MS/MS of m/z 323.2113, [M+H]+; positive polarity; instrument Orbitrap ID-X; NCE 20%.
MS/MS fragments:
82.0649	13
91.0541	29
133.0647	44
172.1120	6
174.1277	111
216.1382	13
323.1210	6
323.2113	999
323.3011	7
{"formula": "C21H26N2O", "smiles": "Cc1cc(C)cc(C(=O)NC2CCN(Cc3ccccc3)CC2)c1"}
